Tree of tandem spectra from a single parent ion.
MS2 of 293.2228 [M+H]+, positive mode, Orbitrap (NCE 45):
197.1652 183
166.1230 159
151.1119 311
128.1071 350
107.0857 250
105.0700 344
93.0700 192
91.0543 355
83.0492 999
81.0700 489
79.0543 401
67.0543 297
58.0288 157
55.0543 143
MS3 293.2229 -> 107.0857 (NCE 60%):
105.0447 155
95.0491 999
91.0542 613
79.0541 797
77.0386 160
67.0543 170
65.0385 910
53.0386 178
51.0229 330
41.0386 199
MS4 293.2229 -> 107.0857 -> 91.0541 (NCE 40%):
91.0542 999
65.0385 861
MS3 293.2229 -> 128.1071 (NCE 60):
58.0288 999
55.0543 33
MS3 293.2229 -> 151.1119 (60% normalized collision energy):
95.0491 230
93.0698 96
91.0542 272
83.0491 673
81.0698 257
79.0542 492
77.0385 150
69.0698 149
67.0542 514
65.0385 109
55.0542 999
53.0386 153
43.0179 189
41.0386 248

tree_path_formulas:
C17H29N2O2+ -(C9H18N2O2)-> C8H11+ -(CH4)-> C7H7+
C17H29N2O2+ -(C10H15NO)-> C7H14NO+
C17H29N2O2+ -(C7H14N2O)-> C10H15O+
Formula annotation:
C17H28N2O2
Which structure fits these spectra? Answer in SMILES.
CNC(=O)C1CCCC1NC1C2CCOC2C12CCCC2
